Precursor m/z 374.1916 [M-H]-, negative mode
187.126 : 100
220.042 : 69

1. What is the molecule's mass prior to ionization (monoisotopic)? 375.1980
2. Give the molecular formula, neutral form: C20H29N3O2S
3. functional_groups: amide; lactam; thioether; benzene ring
4. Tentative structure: CCCCN=C1SC(CC(=O)Nc2cccc(C)c2)C(=O)N1CCCC
5. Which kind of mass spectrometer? Orbitrap ID-X
6. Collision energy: NCE 15
